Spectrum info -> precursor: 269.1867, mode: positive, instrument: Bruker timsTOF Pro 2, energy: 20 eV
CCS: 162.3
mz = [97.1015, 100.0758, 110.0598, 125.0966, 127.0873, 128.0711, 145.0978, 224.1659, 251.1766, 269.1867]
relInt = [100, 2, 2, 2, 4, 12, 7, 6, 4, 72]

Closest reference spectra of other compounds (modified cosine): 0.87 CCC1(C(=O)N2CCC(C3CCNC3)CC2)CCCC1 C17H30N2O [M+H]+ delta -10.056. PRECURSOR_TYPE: [M+H]+. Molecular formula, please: C14H24N2O3. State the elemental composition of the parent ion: C14H25N2O3+. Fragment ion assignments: 145.0978 C6H13N2O2+, 128.0711 C6H10NO2+, 97.1015 C7H13+. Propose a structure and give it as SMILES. CCC1(C(=O)NCC2CCC(C(N)=O)O2)CCCC1.
